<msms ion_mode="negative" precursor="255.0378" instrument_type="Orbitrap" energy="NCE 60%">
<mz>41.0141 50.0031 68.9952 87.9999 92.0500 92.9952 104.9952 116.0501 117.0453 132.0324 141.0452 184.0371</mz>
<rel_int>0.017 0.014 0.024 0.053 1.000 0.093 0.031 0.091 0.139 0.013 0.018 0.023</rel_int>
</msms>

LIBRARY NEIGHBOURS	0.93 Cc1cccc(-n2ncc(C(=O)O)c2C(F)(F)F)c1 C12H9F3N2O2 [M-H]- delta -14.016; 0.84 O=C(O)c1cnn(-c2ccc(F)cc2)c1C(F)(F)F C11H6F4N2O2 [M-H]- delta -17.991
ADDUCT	[M-H]-
NEUTRAL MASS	256.0460
CANDIDATE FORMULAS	C16H10ClF (-1.7 ppm), C9H4N8O2 (-2.5 ppm), C8H8N4O6 (+2.7 ppm), C11H7F3N2O2 (-3.5 ppm), C7H13ClN2O6 (-4.4 ppm); 14 CHNOPSFCl formulas within 5 ppm
FORMULA	C11H7F3N2O2
SMILES	O=C(O)c1cnn(-c2ccccc2)c1C(F)(F)F
NAME	1-phenyl-5-(trifluoromethyl)-1H-pyrazole-4-carboxylic acid
